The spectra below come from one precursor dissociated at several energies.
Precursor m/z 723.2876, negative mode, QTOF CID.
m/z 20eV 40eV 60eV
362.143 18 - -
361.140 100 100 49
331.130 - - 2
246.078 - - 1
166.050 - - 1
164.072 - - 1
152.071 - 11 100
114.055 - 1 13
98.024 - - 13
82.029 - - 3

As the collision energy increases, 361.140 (C18H21N2O6-) gives way to 152.071 (C8H10NO2-) as the dominant ion.
ADDUCT	[2M-H]-
FRAGMENTS	361.140 C18H21N2O6-; 152.071 C8H10NO2-; 114.055 C5H8NO2-; 98.024 C4H4NO2-
FORMULA	C18H22N2O6
SMILES	COc1cc(OC)cc(N2CC(C(=O)N3CCC(C(=O)O)C3)CC2=O)c1
